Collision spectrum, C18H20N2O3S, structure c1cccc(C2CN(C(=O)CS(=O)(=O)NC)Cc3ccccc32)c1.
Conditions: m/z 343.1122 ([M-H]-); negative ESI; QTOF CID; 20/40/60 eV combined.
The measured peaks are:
**dominant** 108.0130 [C2H6NO2S-]
**intermediate** 78.9866 [CH3O2S-] 92.9899 [CH3NO2S-] 343.1122 [C18H19N2O3S-]
**minor** 63.9628 [O2S-]
